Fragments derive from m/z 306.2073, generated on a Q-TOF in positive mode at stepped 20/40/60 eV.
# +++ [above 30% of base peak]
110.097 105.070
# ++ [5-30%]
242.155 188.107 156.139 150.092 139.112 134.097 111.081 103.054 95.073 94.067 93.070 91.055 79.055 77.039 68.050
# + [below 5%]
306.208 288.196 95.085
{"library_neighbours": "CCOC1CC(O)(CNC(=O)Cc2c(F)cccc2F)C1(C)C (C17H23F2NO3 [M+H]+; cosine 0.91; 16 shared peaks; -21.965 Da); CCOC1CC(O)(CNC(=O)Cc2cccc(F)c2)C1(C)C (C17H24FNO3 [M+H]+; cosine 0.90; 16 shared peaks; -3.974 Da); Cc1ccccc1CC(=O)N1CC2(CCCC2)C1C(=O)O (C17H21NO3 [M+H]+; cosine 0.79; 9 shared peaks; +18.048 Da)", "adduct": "[M+H]+", "neutral_mass": "305.1991", "formula": "C18H27NO3", "precursor_ion": "C18H28NO3+", "rdbe": "6", "groups": "amide, alcohol, benzene ring", "smiles": "CCOC1CC(O)(CNC(=O)C(C)c2ccccc2)C1(C)C"}
